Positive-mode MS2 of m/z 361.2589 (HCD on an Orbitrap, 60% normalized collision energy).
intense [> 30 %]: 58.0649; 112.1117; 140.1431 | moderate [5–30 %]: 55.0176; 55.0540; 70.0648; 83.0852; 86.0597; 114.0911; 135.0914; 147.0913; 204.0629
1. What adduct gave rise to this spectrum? [M+H]+
2. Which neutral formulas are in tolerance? C20H40OS2 (-1.2 ppm), C20H32N4O2 (-2.5 ppm), C16H28N10 (+4.9 ppm); 11 CHNOPSFCl formulas within 5 ppm
3. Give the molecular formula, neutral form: C20H32N4O2
4. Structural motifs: amide, secondary amine, imidazole
5. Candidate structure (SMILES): CC(C(=O)N(C)C1CCCCC1)n1cnc2c1CCNC21CCOCC1
